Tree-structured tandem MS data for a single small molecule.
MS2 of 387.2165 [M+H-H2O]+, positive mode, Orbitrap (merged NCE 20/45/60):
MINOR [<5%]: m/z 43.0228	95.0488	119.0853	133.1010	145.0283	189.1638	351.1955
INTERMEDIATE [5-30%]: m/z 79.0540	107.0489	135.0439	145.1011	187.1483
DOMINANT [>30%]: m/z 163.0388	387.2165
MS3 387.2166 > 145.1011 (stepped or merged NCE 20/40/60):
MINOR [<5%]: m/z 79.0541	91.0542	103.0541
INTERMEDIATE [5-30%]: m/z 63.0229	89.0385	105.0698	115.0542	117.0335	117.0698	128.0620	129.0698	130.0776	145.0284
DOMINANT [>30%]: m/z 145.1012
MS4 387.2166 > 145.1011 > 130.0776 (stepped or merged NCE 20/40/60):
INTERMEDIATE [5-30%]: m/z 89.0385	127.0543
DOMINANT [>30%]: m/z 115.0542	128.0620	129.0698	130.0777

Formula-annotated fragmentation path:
C23H31O5+ -(C12H18O5)-> C11H13+ -(CH3)-> C10H10+
Deduce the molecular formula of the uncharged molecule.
C23H32O6
What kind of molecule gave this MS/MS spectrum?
Organoheterocyclic compounds > Benzofurans
Proposed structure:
CC1CCC2C(C)(C)C(O)C(O)CC2(C)C12Cc1c(O)cc(CO)c(C=O)c1O2
